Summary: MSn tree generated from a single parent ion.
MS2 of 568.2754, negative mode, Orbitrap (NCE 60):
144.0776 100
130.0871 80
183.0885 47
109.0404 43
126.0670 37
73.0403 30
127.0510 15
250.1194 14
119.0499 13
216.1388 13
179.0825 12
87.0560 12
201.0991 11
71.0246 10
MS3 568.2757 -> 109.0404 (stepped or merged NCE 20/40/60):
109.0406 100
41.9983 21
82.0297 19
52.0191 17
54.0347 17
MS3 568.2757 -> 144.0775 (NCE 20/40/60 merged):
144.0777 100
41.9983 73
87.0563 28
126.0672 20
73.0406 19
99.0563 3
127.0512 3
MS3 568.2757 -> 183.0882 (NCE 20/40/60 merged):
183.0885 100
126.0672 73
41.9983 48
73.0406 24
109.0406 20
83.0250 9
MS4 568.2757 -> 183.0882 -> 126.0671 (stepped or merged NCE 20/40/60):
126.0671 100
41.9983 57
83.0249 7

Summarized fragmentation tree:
C29H38N5O7- -(C24H33N3O6)-> C5H5N2O-
C29H38N5O7- -(C24H28N2O5)-> C5H10N3O2-
C29H38N5O7- -(C22H27NO5)-> C7H11N4O2- -(C2H3NO)-> C5H8N3O-
Ionization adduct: [M-H]-. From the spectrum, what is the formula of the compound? C29H39N5O7. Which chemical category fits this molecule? Organic acids and derivatives > Carboxylic acids and derivatives > Amino acids, peptides, and analogues. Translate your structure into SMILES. CC(C)CC(NC(=O)C(Cc1ccccc1)NC(=O)CNC(=O)C(C)NC(=O)C(N)Cc1ccc(O)cc1)C(=O)O. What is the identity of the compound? DADLE.
